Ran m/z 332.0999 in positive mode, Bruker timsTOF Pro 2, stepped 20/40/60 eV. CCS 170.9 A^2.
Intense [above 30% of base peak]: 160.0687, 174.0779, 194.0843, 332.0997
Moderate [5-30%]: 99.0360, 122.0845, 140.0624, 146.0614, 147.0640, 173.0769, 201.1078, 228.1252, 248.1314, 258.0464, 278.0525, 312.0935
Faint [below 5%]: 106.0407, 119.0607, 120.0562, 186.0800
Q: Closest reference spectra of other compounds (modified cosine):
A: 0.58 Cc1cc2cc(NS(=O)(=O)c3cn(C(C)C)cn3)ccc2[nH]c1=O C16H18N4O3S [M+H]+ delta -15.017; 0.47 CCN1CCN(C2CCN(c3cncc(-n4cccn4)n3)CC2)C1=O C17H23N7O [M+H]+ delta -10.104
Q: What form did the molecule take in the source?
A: [M+H]+
Q: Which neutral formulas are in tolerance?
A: C12H18N3O6P (-2.1 ppm), C9H14ClF4N7 (-2.7 ppm), C12H15F2N5O2S (+3.5 ppm); 66 CHNOPSFCl formulas within 10 ppm
Q: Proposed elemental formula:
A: C12H15F2N5O2S
Q: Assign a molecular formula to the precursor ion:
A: C12H16F2N5O2S+
Q: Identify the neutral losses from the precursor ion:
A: FH (hydrogen fluoride) to 312.0935
Q: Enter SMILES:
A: Cn1cc(NS(=O)(=O)c2cnn(C3CCC3)c2)c(C(F)F)n1
